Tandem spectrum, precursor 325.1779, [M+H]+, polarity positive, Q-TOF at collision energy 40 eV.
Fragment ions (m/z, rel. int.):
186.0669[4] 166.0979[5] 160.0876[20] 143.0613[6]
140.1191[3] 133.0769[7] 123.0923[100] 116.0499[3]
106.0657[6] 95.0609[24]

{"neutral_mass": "324.1699", "precursor_ion": "C17H21N6O+", "fragments": "160.0876 C9H10N3+, 123.0923 C7H11N2+, 95.0609 C5H7N2+", "formula": "C17H20N6O", "rdbe": "11", "groups": "urea, benzene ring, pyrazole", "name": "3-[1-(5-methyl-1H-pyrazol-3-yl)propan-2-yl]-1-(1-phenyl-1H-pyrazol-4-yl)urea", "smiles": "Cc1cc(CC(C)NC(=O)Nc2cnn(-c3ccccc3)c2)n[nH]1"}
